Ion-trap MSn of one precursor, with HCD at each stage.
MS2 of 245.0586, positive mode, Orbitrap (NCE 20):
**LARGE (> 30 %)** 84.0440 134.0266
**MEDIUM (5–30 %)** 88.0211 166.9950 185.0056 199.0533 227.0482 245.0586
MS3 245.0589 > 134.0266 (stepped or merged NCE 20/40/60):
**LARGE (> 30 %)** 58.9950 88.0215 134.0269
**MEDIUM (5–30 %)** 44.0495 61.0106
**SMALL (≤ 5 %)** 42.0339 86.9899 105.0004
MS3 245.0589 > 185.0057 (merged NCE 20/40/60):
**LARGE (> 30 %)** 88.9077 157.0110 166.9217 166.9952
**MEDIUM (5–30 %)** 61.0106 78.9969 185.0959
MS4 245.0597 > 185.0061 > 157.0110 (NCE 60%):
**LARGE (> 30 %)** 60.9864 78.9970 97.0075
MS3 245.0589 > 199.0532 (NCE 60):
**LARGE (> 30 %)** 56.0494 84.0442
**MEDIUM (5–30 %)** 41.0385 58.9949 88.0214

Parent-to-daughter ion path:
C9H13N2O4S+ -(C5H5NO2)-> C4H8NO2S+
C9H13N2O4S+ -(CH2O2)-> C8H11N2O2S+
{"adduct": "[M+H]+", "formula": "C9H12N2O4S", "class": "Carboxylic acids and derivatives / Amino acids, peptides, and analogues", "smiles": "O=C1CCC(C(=O)N2CSCC2C(=O)O)N1", "name": "Pidotimod"}
